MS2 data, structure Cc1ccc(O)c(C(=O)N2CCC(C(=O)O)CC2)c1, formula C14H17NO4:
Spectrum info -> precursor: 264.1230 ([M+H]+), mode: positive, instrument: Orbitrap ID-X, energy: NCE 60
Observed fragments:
77.038|9,79.054|30,84.080|25,95.049|18,107.049|37,112.075|21,130.086|7,135.044|100
